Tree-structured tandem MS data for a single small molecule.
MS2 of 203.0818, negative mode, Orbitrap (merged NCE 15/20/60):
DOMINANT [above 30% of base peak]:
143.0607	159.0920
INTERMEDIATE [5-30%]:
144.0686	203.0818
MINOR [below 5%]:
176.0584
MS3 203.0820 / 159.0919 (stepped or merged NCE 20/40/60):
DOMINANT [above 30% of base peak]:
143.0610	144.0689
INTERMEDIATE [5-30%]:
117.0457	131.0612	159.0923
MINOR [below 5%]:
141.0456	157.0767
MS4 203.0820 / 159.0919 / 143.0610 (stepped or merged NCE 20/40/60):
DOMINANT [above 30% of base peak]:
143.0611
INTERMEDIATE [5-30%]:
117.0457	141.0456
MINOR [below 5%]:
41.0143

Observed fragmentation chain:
C11H11N2O2-, minus CO2 gives C10H11N2-, minus CH4 gives C9H7N2-
Q: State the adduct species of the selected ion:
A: [M-H]-
Q: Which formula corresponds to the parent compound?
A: C11H12N2O2
Q: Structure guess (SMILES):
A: CCc1nc2ccccc2n1CC(=O)O
